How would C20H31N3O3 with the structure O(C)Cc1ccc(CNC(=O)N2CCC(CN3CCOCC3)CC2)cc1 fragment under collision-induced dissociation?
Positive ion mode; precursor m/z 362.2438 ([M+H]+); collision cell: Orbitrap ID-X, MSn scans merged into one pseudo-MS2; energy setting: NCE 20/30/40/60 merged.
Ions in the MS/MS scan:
S (over 30%):
98.0962, 135.0803, 100.0755
M (5 to 30%):
211.1444, 362.2435, 105.0697, 275.1757, 91.0541, 119.0490, 232.1699, 120.0806
W (up to 5%):
103.0540, 65.0385, 79.0540, 95.0490, 70.0649, 226.1553, 96.0805, 185.1650, 124.0756
